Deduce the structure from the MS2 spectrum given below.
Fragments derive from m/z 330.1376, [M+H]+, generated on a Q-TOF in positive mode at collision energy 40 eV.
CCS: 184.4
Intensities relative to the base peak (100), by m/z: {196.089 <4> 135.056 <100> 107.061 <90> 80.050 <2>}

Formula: C18H20ClN3O
Smiles: O=C(CCc1ncccn1)N1CCC(c2ccc(Cl)cc2)CC1
